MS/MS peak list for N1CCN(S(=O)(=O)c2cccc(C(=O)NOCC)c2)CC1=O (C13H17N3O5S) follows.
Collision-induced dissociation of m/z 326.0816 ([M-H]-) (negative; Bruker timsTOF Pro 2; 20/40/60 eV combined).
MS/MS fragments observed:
intense [over 30%] at m/z 118.030, 181.992, 228.034, 326.082.
moderate [5 to 30%] at m/z 120.045, 135.032, 141.001, 163.018, 184.007, 200.003.
faint [up to 5%] at m/z 64.971, 117.021, 134.025, 163.063, 297.043, 298.049.
CCS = 175.9
